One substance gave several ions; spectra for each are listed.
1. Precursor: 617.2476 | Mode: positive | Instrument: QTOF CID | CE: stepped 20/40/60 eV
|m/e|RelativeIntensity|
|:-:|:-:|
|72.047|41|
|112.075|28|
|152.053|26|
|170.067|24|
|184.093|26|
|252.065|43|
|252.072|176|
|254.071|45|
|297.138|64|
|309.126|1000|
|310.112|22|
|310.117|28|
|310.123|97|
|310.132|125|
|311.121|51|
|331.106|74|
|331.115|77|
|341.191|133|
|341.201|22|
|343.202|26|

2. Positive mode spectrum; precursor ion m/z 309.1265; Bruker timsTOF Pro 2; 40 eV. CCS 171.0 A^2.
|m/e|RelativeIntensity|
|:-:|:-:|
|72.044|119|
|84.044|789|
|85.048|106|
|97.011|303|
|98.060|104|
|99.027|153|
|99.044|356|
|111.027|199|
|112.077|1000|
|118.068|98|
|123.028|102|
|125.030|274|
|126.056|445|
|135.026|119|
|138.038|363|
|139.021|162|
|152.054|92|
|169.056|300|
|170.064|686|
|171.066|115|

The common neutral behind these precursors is 308.1202 from 617.2476 as [2M+H]+, 308.1192 from 309.1265 as [M+H]+.
What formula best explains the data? C15H20N2O3S
For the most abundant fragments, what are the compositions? from the [2M+H]+ precursor, 309.126 C15H21N2O3S+
Report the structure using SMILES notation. CCN1CC(C(=O)N2CCOC(c3cccs3)C2)CC1=O
What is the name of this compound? 1-ethyl-4-[2-(thiophen-2-yl)morpholine-4-carbonyl]pyrrolidin-2-one
